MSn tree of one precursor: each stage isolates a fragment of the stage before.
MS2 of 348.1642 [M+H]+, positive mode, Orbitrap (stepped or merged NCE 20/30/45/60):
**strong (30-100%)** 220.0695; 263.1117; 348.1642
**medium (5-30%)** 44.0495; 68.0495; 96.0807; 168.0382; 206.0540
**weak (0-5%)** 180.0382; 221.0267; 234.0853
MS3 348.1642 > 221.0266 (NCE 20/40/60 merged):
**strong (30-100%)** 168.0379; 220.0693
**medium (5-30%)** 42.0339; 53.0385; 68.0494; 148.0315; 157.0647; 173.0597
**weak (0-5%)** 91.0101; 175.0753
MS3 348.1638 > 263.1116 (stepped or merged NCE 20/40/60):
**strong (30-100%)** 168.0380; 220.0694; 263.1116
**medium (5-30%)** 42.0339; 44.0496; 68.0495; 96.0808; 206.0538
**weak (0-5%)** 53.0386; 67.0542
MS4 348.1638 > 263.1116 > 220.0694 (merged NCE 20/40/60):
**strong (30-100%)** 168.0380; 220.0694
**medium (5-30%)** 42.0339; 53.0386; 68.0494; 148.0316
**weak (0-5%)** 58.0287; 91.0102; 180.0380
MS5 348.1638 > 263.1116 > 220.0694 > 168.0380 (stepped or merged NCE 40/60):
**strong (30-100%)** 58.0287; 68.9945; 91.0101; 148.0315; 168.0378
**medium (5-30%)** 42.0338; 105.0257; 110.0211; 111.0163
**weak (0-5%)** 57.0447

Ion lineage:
C14H21F3N5O2+ -(C4H7NO)-> C10H14F3N4O+ -(C2H5N)-> C8H9F3N3O+ -(C4H4)-> C4H5F3N3O+
Q: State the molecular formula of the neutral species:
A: C14H20F3N5O2
Q: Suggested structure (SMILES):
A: Cn1c(C(F)(F)F)nn(C2CCN(CC(=O)NC3CC3)CC2)c1=O
